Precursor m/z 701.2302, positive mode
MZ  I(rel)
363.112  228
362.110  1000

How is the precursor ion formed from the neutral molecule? [2M+Na]+
State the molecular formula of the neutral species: C16H16F3N3O2
Which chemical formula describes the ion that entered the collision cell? C32H32F6N6NaO4+
MS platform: Bruker timsTOF Pro 2
Energy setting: 40 eV
Collision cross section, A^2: 241.2
